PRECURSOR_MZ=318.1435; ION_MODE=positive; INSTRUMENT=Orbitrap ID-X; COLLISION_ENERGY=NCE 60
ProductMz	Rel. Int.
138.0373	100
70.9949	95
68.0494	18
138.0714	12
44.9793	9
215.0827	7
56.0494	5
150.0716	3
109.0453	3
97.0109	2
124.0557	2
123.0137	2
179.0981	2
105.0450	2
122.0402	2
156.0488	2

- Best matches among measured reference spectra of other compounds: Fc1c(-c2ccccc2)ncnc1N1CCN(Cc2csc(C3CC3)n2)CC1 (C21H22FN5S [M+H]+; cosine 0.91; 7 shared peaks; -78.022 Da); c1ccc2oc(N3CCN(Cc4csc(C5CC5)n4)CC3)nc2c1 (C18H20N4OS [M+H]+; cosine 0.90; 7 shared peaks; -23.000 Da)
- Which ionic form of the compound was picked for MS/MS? [M+H]+
- Neutral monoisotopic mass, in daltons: 317.1362
- Formula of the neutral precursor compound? C17H20FN3S
- Formula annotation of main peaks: 150.0716 C9H9FN+; 138.0714 C8H9FN+; 138.0373 C7H8NS+; 109.0453 C7H6F+; 68.0494 C4H6N+; 56.0494 C3H6N+
- Structure, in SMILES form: c1cccc(F)c1N1CCN(Cc2csc(C3CC3)n2)CC1
